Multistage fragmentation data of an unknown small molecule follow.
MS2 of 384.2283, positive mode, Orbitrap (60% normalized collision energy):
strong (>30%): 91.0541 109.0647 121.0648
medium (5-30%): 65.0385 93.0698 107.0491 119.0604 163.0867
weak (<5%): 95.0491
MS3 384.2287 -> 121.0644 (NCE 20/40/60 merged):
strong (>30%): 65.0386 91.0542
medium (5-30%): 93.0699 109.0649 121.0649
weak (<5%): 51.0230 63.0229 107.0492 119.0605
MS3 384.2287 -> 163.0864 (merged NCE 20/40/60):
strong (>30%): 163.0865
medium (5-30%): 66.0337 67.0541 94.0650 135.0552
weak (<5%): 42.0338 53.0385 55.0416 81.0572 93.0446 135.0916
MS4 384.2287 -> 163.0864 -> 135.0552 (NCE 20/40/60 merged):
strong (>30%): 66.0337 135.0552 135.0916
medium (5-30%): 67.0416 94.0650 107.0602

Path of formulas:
C22H30N3O3+ -(C14H21N3O2)-> C8H9O+
C22H30N3O3+ -(C13H19NO2)-> C9H11N2O+ -(C2H4)-> C7H7N2O+
Q: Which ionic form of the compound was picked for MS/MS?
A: [M+H]+
Q: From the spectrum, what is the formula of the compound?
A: C22H29N3O3
Q: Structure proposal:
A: COc1ccccc1CN(CC1CCCO1)C(=O)c1c2c(nn1C)CCCC2
